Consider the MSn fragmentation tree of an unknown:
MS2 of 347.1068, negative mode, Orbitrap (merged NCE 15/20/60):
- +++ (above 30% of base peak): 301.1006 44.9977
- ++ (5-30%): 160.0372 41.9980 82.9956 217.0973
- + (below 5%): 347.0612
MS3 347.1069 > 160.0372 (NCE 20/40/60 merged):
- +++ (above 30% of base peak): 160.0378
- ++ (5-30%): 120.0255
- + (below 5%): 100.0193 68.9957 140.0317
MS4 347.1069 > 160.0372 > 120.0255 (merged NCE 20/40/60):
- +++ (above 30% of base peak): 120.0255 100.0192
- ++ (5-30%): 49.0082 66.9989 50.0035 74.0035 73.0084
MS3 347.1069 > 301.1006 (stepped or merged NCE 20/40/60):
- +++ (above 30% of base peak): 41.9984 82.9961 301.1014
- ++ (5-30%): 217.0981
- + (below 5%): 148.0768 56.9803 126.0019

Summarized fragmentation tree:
C17H19N2O4S- -(CH2O2)-> C16H17N2O2S-
ADDUCT	[M+HCOO]-
FORMULA	C16H18N2O2S
NAME	N-(2-{[(3,4-dimethylphenyl)carbonyl]amino}ethyl)thiophene-2-carboxamide
SMILES	Cc1ccc(C(=O)NCCNC(=O)c2cccs2)cc1C
